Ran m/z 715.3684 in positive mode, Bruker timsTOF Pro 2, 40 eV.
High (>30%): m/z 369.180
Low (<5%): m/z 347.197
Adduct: [2M+Na]+
Neutral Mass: 346.1893
Formula: C19H26N2O4
Precursor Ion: C38H52N4NaO8+
Rdbe: 8
Groups: amide; lactam; methoxy; benzene ring
Smiles: COCCN1CCCN(C(=O)C2CCc3cc(C)ccc3O2)CC1=O
